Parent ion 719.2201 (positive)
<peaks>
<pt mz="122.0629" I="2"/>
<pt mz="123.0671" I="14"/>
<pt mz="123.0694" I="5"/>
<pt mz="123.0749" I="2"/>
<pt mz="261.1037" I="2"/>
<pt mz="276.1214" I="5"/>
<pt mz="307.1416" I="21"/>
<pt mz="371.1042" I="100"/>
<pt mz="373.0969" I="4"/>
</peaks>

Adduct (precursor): [2M+Na]+
What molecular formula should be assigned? C17H20N2O4S
Deduce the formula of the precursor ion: C34H40N4NaO8S2+
Which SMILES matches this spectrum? COc1ccc(NS(=O)(=O)c2c(C)cc(NC(C)=O)cc2C)cc1
What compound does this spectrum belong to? N-{4-[(4-methoxyphenyl)sulfamoyl]-3,5-dimethylphenyl}acetamide
MS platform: Bruker timsTOF Pro 2
Which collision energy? 40 eV
Collision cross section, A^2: 265.1
